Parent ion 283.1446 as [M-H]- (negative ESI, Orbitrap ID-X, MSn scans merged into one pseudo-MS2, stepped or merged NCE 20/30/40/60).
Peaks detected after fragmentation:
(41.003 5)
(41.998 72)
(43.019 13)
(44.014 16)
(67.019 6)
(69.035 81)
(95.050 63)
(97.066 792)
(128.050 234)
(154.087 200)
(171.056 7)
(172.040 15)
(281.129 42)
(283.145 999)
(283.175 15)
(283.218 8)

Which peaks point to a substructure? 41.998 = cyanate. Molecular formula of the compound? C17H20N2O2. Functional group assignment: amide; alcohol; benzene ring; pyridine. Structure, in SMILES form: O=C(NCC1(CO)CCCC1)c1ccnc2ccccc12.
